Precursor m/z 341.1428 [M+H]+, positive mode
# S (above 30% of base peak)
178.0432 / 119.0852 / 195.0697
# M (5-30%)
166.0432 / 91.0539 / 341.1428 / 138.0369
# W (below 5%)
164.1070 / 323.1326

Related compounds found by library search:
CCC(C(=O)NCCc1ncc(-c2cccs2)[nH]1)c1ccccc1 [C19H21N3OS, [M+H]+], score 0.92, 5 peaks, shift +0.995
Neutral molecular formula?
C18H20N4OS
Any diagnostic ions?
91.0539 = benzyl/tropylium
In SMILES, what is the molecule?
CCC(C(=O)NCCc1csc(-n2cccn2)n1)c1ccccc1
Which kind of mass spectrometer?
Orbitrap ID-X
Which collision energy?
NCE 30
